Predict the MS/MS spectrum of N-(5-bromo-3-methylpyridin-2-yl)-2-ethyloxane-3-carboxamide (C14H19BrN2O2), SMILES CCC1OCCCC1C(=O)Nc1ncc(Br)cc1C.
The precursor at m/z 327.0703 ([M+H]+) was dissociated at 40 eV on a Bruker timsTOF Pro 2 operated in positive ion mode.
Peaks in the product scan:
71.049	6	C4H7O+
90.035	3	C6H4N+
91.042	3	C6H5N+
95.086	13	C7H11+
108.069	2	C6H8N2+
113.097	6	C7H13O+
141.092	2	C8H13O2+
169.960	48	C6H5BrN+
186.987	41	C6H8BrN2+
187.972	2
212.966	100	C7H6BrN2O+
222.988	2	C9H8BrN2+
251.019	4	C11H12BrN2+
281.028	3	C12H14BrN2O+
309.060	2	C14H18BrN2O+
